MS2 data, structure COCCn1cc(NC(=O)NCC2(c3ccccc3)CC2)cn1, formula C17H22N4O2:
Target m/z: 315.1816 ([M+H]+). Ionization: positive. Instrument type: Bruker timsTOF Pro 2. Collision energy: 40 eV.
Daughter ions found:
81.0453 6
83.0609 5
91.0547 100
103.0548 32
106.0657 25
109.0401 12
110.0363 5
115.0547 6
116.0623 14
119.0736 17
129.0702 17
131.0860 68
136.0509 65
140.0824 6
148.1124 72
168.0771 42
